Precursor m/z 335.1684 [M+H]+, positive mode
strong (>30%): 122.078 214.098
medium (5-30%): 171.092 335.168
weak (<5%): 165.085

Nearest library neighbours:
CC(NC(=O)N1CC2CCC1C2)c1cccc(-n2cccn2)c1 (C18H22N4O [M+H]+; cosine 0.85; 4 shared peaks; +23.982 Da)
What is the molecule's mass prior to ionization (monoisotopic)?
334.1605
Best-fit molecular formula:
C17H20F2N4O
Predicted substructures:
urea, benzene ring, pyrrolidine, pyrazole
Enter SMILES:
CC(NC(=O)N1CCCC1C(F)F)c1cccc(-n2cccn2)c1
MS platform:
Bruker timsTOF Pro 2
Energy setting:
20 eV
Collision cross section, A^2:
170.8
